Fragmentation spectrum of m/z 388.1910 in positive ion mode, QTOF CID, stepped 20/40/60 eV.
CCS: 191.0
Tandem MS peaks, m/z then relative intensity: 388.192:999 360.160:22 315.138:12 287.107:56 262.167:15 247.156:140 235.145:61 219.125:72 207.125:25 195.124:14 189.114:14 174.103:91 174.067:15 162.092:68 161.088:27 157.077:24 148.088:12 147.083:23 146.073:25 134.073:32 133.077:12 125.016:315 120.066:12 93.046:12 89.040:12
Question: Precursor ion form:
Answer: [M+H]+
Question: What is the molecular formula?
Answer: C20H26ClN5O
Question: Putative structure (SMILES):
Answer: c1cccc(Cl)c1CNC1CCN(c2nc(C(=O)N(C)C)nc(C)c2C)C1
Question: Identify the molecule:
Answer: 4-[(3R)-3-{[(2-chlorophenyl)methyl]amino}pyrrolidin-1-yl]-N,N,5,6-tetramethylpyrimidine-2-carboxamide
